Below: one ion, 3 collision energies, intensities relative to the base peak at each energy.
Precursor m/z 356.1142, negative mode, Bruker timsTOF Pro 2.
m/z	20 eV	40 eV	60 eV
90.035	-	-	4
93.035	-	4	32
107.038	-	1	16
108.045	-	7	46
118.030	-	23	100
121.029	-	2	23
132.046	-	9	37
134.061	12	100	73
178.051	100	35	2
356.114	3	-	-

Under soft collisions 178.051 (C9H8NO3-) leads; under hard collisions 118.030 (C7H4NO-) leads.
Q: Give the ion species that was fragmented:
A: [M-H]-
Q: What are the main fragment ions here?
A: 178.051 C9H8NO3-; 134.061 C8H8NO-; 132.046 C8H6NO-; 121.029 C7H5O2-; 118.030 C7H4NO-; 108.045 C6H6NO-; 107.038 C6H5NO-; 93.035 C6H5O-
Q: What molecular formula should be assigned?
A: C19H19NO6
Q: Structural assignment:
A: COc1ccc(CC(=O)N2CC(C(=O)O)Oc3ccccc32)cc1OC
